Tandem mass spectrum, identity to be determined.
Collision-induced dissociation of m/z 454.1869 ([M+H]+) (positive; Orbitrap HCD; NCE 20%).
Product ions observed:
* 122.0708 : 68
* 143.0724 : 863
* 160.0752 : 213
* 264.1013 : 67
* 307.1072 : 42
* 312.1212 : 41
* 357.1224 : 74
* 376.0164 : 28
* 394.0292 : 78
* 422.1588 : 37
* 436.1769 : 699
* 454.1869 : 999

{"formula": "C26H23N5O3", "smiles": "c1(COc2cc(NC(=O)c3cc(C)nc4cc(C)nn34)ccc2OC)ccc2ccccc2n1"}
